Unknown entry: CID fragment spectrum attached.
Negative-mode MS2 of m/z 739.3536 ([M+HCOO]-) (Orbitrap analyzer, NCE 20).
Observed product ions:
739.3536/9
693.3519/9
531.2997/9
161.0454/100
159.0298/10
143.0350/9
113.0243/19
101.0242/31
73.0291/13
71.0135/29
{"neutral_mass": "694.3564", "formula": "C36H54O13", "rdbe": "10", "name": "Boivinide c", "smiles": "COC1CC(OC2CCC3(C=O)C(CCC4C3CCC3(C)C(C5=CC(=O)OC5)CCC43O)C2)OC(C)C1OC1OC(CO)C(O)C(O)C1O", "reported_from": "Strophanthus boivinii"}
